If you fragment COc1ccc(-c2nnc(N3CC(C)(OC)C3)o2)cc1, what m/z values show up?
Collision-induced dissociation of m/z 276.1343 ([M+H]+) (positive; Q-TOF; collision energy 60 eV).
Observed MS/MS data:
mz = [133.053,103.042,77.039,90.034,92.026,133.040,118.029,135.044,119.037,76.031,107.049,105.045]
I = [1.000,0.815,0.432,0.414,0.230,0.128,0.126,0.091,0.082,0.080,0.068,0.058]
